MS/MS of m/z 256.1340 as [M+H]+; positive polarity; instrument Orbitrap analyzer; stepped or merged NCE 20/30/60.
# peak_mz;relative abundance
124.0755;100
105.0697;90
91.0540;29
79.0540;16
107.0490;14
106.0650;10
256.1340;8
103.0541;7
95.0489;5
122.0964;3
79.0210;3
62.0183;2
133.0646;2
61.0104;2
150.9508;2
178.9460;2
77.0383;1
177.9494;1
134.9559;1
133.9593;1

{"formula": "C16H17NO2", "fragments": "124.0755 C7H10NO+; 107.0490 C7H7O+; 105.0697 C8H9+; 91.0540 C7H7+; 79.0540 C6H7+", "groups": "amide; phenol; benzene ring", "smiles": "Cc1ccc(O)c(NC(=O)CCc2ccccc2)c1"}
